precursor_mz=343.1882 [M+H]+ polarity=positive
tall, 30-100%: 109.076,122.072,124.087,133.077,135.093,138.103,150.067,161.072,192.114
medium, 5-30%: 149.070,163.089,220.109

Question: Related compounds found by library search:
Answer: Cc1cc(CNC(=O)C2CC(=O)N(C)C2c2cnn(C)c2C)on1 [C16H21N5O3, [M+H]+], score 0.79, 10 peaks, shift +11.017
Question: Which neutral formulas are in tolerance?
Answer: C17H22N6O2 (+1.5 ppm), C15H32FO3PS (+4.5 ppm), C19H31ClOS (+7.3 ppm); 46 CHNOPSFCl formulas within 10 ppm
Question: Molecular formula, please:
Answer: C17H22N6O2
Question: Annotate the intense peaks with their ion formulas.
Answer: 192.114 C10H14N3O+, 161.072 C9H9N2O+, 150.067 C7H8N3O+, 138.103 C7H12N3+, 135.093 C8H11N2+, 124.087 C6H10N3+, 122.072 C6H8N3+, 109.076 C6H9N2+
Question: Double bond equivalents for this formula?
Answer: 10
Question: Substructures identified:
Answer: amide; lactam; imidazole; pyrazole
Question: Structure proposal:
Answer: Cc1c(C2C(C(=O)N3CCn4cncc4C3)CC(=O)N2C)cnn1C
Question: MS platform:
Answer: Bruker timsTOF Pro 2
Question: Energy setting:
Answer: 40 eV
Question: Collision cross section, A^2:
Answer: 182.1
